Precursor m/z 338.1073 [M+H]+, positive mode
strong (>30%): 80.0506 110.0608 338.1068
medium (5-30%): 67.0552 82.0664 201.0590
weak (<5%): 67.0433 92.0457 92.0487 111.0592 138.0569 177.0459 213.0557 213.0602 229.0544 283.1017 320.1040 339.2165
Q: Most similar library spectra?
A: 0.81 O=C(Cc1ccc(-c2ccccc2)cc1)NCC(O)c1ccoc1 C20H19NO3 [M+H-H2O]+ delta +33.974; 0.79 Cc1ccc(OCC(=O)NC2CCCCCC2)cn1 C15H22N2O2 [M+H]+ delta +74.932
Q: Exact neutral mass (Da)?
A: 337.0986
Q: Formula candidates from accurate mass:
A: C14H13F2N5O3 (+4.1 ppm), C9H20FNO11 (-6.0 ppm), C11H23ClF2NO4P (-6.2 ppm), C14H25ClNO2PS (-9.5 ppm), C21H17ClFN (-9.9 ppm); 74 CHNOPSFCl formulas within 10 ppm
Q: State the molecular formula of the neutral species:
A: C14H13F2N5O3
Q: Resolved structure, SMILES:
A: C1(C#N)(c2nc(-c3cnc(OCC(F)F)cn3)no2)CCOCC1
Q: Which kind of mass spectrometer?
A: Bruker timsTOF Pro 2
Q: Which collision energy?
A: 20 eV
Q: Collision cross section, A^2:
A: 184.4
